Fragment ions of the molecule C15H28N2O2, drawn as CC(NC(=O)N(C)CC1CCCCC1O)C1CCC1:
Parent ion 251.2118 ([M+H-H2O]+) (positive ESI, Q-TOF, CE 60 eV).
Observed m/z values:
**+++ [> 30 %]** 67.0544, 93.0711, 95.0862
**++ [5–30 %]** 77.0388, 80.0612, 91.0547
**+ [≤ 5 %]** 65.0374, 75.0652, 79.0539
